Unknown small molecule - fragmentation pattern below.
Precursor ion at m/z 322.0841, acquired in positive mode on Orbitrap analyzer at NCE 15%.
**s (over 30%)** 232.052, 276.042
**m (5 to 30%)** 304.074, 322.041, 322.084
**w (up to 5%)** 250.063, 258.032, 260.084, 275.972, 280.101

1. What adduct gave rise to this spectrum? [M+H]+
2. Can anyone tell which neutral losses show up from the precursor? H2O (water) to 304.074; C2H6O (ethanol) to 276.042
3. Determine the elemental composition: C16H16ClNO4
4. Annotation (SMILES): CCOC(=O)c1cc(-c2cc(Cl)ccc2C(=O)O)n(C)c1C
